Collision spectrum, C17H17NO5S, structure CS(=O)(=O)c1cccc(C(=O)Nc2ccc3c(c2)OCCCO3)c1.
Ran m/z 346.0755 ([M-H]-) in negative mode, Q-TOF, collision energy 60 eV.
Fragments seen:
Strong [>30%]: m/z 78.9863,63.9629
Medium [5-30%]: m/z 194.0618,184.0401,162.0565,160.0398,134.0244,92.0269
CCS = 188.4
